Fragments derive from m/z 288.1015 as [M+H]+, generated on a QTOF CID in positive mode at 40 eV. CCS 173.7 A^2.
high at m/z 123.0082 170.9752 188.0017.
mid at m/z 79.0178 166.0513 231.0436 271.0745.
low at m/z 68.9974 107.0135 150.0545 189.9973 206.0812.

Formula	C11H17N3O4S
Name	2-methyl-5-(3-methylpiperazine-1-carbonyl)furan-3-sulfonamide
Smiles	Cc1oc(C(=O)N2CCNC(C)C2)cc1S(N)(=O)=O
